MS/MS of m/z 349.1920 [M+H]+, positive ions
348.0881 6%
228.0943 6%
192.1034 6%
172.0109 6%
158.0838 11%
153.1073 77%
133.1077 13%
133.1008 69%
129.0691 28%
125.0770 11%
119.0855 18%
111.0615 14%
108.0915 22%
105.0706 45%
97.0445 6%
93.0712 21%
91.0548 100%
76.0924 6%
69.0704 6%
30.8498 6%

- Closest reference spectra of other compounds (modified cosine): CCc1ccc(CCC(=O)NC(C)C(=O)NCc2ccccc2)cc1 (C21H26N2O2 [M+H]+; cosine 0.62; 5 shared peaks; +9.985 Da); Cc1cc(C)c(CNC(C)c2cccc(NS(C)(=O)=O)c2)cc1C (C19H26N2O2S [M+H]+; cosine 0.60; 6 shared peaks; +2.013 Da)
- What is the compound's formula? C19H25FN2O3
- Fragment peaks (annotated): 153.1073 C10H14F+, 133.1008 C10H13+, 119.0855 C9H11+, 108.0915 C8H12+, 91.0548 C7H7+
- What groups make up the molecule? amide, imide
- Elucidated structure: O=C1CC(N(C(=O)CC23CC4CC(CC(F)(C4)C2)C3)C2CC2)C(=O)N1
- MS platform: Bruker timsTOF Pro 2
- Collision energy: 60 eV
- Collision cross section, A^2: 196.5
